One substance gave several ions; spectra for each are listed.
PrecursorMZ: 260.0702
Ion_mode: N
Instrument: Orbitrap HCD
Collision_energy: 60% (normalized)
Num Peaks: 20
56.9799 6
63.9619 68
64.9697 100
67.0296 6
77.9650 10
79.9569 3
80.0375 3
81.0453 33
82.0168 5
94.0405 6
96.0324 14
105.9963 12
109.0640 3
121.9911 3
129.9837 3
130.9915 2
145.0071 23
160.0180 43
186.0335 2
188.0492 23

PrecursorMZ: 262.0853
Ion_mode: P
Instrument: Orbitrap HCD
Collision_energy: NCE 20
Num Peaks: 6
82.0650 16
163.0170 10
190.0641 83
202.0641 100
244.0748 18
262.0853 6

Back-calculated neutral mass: 261.0775 from 260.0702 as [M-H]-, 261.0780 from 262.0853 as [M+H]+.
1. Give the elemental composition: C9H15N3O4S
2. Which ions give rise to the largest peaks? from the [M+H]+ precursor, 244.0748 C9H14N3O3S+, 202.0641 C7H12N3O2S+, 190.0641 C6H12N3O2S+, 82.0650 C5H8N+
3. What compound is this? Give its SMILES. CCN(CCC(=O)O)S(=O)(=O)c1cn(C)cn1
